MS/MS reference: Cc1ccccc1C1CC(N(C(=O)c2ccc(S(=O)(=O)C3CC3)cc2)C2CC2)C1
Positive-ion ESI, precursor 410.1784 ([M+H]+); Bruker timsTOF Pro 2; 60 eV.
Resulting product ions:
# Large [over 30%]
91.0545 [C7H7+] / 105.0702 [C8H9+] / 115.0546 [C9H7+] / 117.0703 [C9H9+] / 129.0701 [C10H9+] / 130.0779 [C10H10+]
# Medium [5 to 30%]
121.0289 / 145.1019 [C11H13+]
CCS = 210.8
